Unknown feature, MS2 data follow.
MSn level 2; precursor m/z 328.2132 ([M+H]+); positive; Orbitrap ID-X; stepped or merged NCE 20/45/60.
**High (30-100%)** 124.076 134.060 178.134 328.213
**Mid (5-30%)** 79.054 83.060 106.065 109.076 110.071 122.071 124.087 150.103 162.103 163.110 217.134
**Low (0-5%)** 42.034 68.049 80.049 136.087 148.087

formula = C18H25N5O
groups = amide; aniline nitrogen; pyridine; piperidine; pyrazole
smiles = CCc1cncc(C(=O)NC2CCCN(c3cc(C)nn3C)C2)c1
